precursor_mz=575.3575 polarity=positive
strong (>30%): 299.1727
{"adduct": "[2M+Na]+", "formula": "C16H24N2O2", "instrument": "Bruker timsTOF Pro 2", "collision_energy": "20/40/60 eV combined", "ccs": "244.8"}
